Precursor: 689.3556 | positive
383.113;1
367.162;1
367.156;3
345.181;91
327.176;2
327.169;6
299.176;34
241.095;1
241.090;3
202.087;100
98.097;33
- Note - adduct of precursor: [2M+H]+
- Neutral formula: C19H24N2O4
- SMILES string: C1CCN(Cc2ccc(C(=O)NC3(C(=O)O)CCCCC3)cc2)C1=O
- Instrument: Bruker timsTOF Pro 2
- CE: 40 eV
- CCS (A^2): 263.5
